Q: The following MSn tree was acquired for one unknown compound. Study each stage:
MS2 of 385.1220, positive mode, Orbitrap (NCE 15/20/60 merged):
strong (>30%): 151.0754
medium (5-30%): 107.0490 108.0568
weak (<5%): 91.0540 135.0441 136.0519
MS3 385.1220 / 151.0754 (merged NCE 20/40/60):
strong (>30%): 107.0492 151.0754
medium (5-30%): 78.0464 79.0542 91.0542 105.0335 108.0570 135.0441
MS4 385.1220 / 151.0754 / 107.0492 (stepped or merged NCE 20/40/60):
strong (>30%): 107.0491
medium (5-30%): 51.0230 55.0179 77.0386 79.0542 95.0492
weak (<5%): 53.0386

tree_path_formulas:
C20H21N2O4S+, minus C11H10N2O2S gives C9H11O2+, minus C2H4O gives C7H7O+
Note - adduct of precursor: [M+H]+. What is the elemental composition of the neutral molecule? C20H20N2O4S. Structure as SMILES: COc1ccc(CNCc2csc(-c3ccc4c(c3)OCO4)n2)cc1OC.
